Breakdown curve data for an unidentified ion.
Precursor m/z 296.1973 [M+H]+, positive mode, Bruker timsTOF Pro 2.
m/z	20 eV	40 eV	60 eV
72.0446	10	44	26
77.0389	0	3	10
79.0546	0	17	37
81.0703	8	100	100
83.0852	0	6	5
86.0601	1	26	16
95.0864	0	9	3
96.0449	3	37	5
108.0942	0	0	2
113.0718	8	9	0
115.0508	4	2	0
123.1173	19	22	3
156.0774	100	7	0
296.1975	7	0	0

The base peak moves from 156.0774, C6H10N3O2+, at the lowest energy to 81.0703, C6H9+, at the highest.
1. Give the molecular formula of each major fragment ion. 156.0774 C6H10N3O2+, 123.1173 C9H15+, 96.0449 C5H6NO+, 86.0601 C4H8NO+, 81.0703 C6H9+, 79.0546 C6H7+, 72.0446 C3H6NO+
2. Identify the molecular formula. C15H25N3O3
3. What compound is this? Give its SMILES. Cc1noc(C)c1NC(=O)NC(C)(CO)C1CCCCC1
